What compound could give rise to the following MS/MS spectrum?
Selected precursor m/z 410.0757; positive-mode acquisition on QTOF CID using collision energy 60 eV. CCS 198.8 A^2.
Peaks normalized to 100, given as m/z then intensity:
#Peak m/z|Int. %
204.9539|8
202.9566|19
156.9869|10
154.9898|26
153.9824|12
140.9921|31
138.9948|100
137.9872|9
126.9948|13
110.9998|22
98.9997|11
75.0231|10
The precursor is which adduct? [M+H]+. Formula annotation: C15H18ClF2N3O4S. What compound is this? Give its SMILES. O=C(CNC(=O)c1cc(S(=O)(=O)N2CCCC2)ccc1Cl)NCC(F)F.
